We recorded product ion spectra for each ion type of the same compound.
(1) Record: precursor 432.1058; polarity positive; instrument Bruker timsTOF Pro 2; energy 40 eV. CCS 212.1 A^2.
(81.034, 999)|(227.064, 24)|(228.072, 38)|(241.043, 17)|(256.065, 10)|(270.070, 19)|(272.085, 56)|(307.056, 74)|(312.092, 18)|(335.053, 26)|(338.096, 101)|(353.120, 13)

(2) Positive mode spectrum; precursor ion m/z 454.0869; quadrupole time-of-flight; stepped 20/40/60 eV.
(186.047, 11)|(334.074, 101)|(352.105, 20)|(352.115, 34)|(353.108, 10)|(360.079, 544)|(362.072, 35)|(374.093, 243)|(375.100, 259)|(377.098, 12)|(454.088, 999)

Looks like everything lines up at 431.0985 from 432.1058 as [M+H]+; 431.0977 from 454.0869 as [M+Na]+ neutral.
1. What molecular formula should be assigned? C20H21N3O4S2
2. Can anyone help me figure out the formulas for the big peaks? from the [M+Na]+ precursor, 374.093 C19H17N3NaO2S+; 360.079 C18H15N3NaO2S+; 352.115 C19H18N3O2S+
3. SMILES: CC1Cc2cc(-c3csc(CC(=O)NCc4ccco4)n3)ccc2N1S(C)(=O)=O
